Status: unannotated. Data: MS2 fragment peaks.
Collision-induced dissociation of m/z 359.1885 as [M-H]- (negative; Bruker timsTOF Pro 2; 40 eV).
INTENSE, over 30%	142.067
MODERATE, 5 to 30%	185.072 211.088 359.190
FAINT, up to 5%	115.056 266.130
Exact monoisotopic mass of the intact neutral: 360.1950
State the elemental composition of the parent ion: C22H23N4O-
Assign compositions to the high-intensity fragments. 211.088 C13H11N2O-, 185.072 C11H9N2O-, 142.067 C10H8N-
Fragment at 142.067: C10H8N-
What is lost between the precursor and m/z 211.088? C9H12N2
Chemical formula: C22H24N4O
Ring/double-bond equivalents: 13
Functional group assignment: amide, tertiary amine, benzene ring, pyridine, piperidine
Structure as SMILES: O=C(NC1CCN(Cc2ccncc2)CC1)c1ccc(-c2ccccc2)[nH]1
